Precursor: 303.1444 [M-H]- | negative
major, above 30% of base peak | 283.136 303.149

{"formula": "C13H19F3N4O", "fragments": "283.136 C13H17F2N4O-", "groups": "amide, tertiary amine, pyrrolidine, pyrazole, trifluoromethyl", "smiles": "CCN(CC1CCN(C(=O)c2cc[nH]n2)C1)CC(F)(F)F", "name": "ethyl({[1-(1H-pyrazole-3-carbonyl)pyrrolidin-3-yl]methyl})(2,2,2-trifluoroethyl)amine", "instrument": "Bruker timsTOF Pro 2", "collision_energy": "20 eV", "ccs": "167.6"}
